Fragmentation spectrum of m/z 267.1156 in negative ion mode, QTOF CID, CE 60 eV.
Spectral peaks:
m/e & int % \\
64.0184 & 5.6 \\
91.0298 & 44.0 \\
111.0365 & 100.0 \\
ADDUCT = [M-H]-
FORMULA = C13H17FN2O3
FRAGMENTS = 111.0365 C5H4FN2-; 91.0298 C5H3N2-; 64.0184 C4H2N-
SMILES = O=C(O)C(CNc1ncccc1F)C1CCOCC1
